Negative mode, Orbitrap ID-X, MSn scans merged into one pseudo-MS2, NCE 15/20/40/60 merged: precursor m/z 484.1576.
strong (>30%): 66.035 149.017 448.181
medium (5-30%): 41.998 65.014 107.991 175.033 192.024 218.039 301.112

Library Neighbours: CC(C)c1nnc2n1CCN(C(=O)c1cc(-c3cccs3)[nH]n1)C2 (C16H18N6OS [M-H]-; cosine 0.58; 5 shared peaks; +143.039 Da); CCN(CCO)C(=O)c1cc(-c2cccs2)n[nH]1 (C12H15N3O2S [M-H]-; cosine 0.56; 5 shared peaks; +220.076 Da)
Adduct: [M+Cl]-
Formula: C24H27N5O2S
Precursor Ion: C24H27ClN5O2S-
Diagnostic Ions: 41.998 = cyanate
Smiles: O=C(c1cc(-c2cccs2)[nH]n1)N1CCCN(C2CCN(Cc3ccccc3)C2=O)CC1
Name: 1-BENZYL-3-{4-[3-(THIOPHEN-2-YL)-1H-PYRAZOLE-5-CARBONYL]-1,4-DIAZEPAN-1-YL}PYRROLIDIN-2-ONE
